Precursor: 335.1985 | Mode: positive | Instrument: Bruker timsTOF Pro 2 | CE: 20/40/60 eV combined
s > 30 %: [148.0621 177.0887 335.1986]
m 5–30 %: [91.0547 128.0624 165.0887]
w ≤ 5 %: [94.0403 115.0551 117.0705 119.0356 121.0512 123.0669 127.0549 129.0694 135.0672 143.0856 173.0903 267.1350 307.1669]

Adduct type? [M+H]+. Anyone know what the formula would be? C19H22N6. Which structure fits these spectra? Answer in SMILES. Cn1ncc2c(N)nc(N3CC(c4ccccc4)C4(CCC4)C3)nc21.
